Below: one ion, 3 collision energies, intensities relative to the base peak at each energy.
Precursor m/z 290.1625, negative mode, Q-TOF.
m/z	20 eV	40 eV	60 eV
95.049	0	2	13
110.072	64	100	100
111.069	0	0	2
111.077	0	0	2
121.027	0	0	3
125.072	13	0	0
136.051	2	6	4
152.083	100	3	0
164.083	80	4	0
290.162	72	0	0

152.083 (C7H10N3O-) is most intense at low collision energy but is overtaken by 110.072 (C5H8N3-) at high collision energy.
Which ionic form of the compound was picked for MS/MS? [M-H]-
Which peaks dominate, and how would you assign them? 164.083 C8H10N3O-, 152.083 C7H10N3O-, 125.072 C6H9N2O-, 110.072 C5H8N3-
Assigned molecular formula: C14H21N5O2
Translate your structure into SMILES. CCCc1noc(CCCC(=O)Nc2cc(CC)n[nH]2)n1
Molecule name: N-(3-ethyl-1H-pyrazol-5-yl)-4-(3-propyl-1,2,4-oxadiazol-5-yl)butanamide
